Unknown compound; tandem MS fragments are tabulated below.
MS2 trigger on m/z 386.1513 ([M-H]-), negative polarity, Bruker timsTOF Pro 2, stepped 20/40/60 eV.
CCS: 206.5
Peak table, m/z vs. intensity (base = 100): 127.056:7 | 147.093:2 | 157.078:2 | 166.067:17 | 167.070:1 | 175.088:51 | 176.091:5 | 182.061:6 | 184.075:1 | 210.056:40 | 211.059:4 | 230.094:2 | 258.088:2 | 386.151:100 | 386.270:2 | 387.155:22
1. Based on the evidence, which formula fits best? C23H21N3O3
2. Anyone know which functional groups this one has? amide; lactam; benzene ring
3. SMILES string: O=C(CNC(=O)c1ccc2ccccc2c1)Nc1cccc(N2CCCC2=O)c1
4. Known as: 2-[(naphthalen-2-yl)formamido]-N-[3-(2-oxopyrrolidin-1-yl)phenyl]acetamide
